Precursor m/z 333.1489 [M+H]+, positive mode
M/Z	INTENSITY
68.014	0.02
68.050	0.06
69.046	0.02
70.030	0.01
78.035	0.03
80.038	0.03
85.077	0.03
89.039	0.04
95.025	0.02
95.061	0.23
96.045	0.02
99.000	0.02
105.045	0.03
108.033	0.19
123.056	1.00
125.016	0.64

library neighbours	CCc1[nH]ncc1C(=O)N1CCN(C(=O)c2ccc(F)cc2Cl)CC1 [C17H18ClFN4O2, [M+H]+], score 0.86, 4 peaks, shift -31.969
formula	C17H21ClN4O
fragments	125.016 C7H6Cl+, 123.056 C6H7N2O+, 95.061 C5H7N2+, 89.039 C7H5+, 80.038 C4H4N2+, 68.050 C4H6N+
diagnostic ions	125.016 = chlorobenzyl
smiles	C1CN(Cc2cccc(Cl)c2)CCN1C(=O)c1cn[nH]c1CC
instrument	Bruker timsTOF Pro 2
collision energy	60 eV
ccs	186.5
